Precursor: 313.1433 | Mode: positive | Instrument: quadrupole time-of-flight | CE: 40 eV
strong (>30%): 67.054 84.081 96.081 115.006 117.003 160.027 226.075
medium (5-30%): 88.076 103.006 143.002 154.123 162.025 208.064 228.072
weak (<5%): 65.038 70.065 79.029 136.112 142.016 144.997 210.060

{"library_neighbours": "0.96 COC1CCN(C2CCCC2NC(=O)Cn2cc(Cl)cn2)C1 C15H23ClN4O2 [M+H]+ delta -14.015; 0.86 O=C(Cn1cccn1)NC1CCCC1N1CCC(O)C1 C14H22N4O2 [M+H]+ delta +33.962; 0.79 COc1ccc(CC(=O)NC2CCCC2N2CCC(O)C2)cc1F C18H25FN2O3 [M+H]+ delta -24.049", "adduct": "[M+H]+", "formula": "C14H21ClN4O2", "fragments": "160.027 C5H7ClN3O+; 115.006 C4H4ClN2+; 96.081 C6H10N+; 84.081 C5H10N+; 67.054 C5H7+", "name": "2-(4-chloro-1H-pyrazol-1-yl)-N-[(1R,2S)-2-(3-hydroxypyrrolidin-1-yl)cyclopentyl]acetamide", "smiles": "O=C(Cn1cc(Cl)cn1)NC1CCCC1N1CCC(O)C1"}
